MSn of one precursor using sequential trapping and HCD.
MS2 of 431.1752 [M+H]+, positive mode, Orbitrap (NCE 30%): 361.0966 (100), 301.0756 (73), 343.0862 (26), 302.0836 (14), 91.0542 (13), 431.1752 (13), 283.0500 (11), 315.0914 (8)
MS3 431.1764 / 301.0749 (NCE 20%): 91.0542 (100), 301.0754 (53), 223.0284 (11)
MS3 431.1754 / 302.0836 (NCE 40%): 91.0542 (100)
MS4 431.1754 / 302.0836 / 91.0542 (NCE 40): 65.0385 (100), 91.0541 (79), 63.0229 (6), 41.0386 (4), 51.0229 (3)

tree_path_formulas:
C21H27N4O4S+, minus C7H14O2 gives C14H13N4O2S+
FORMULA	C21H26N4O4S
SMILES	CCCCCOC(=O)CSc1nc2c(c(=O)n(Cc3ccccc3)c(=O)n2C)n1C
